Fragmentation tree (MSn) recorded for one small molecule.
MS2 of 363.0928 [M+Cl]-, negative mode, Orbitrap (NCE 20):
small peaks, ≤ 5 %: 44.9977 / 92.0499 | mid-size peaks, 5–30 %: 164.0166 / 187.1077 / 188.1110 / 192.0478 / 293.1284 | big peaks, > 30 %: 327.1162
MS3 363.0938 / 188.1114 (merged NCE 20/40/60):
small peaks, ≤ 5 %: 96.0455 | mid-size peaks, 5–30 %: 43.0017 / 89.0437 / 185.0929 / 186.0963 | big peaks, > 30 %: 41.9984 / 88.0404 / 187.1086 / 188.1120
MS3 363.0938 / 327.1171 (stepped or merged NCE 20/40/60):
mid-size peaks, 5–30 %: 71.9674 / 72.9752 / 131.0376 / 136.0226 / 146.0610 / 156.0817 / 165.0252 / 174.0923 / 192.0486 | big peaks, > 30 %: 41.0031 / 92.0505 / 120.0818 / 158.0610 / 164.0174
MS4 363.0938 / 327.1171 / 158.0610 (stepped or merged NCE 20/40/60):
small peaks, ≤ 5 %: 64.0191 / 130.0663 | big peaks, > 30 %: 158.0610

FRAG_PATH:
C18H20ClN2O2S-, minus ClH gives C18H19N2O2S-
Formula: C18H20N2O2S
Smiles: Cc1ccc(NC(=O)CSCC(=O)Nc2ccccc2)c(C)c1
